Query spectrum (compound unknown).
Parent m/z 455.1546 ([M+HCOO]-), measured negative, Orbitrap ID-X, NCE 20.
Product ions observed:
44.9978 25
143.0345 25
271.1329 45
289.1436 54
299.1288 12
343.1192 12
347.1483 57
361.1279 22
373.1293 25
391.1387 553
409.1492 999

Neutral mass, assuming [M+HCOO]-: 455.1546 - 44.9982 = 410.1564 Da.
Accurate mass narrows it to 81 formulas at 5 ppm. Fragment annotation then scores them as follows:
C15H27ClN4O7 -1.0 ppm, 99%
C14H27FN6O3S2 -1.5 ppm, 100%
C14H19FN10O4 -2.6 ppm, 99%
C20H26O9 -3.1 ppm, 98%
Candidate C20H26O9 preferred (-3.1 ppm, RDBE 8); candidates such as C14H27FN6O3S2 achieve the same coverage only with more heteroatom kinds.
Interpreting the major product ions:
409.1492 C20H25O9-, loss of formic acid from the adduct (CH2O2)
391.1387 C20H23O8-, loss of CH4O3
347.1483 C19H23O6-, loss of C2H4O5
289.1436 C17H21O4-, loss of C4H6O7
271.1329 C17H19O3-, loss of C4H8O8
Pathway, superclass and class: Terpenoids > Triterpenoids > Quassinoids
Pretty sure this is Bruceine D, C20H26O9, SMILES CC1=CC(=O)C(O)C2(C)C1CC1OC(=O)C(O)C3(O)C4(C)OCC13C2C(O)C4O.
